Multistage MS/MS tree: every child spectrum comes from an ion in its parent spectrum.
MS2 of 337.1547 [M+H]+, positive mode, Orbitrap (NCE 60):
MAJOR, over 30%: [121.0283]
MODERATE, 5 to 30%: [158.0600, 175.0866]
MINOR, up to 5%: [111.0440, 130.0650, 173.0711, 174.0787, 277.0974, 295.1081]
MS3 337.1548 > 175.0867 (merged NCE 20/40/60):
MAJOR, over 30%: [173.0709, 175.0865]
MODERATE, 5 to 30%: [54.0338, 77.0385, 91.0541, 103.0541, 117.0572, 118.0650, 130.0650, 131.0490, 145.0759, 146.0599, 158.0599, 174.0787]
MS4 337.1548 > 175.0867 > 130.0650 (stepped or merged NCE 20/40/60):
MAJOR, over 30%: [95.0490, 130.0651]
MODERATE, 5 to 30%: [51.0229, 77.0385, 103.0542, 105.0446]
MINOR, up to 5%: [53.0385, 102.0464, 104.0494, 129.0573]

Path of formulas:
C20H21N2O3+ -(C10H10O2)-> C10H11N2O+ -(CH3NO)-> C9H8N+
Formula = C20H20N2O3
Smiles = C(C)(C)Oc1ccc(C(=O)NCc2cncc(-c3ccoc3)c2)cc1
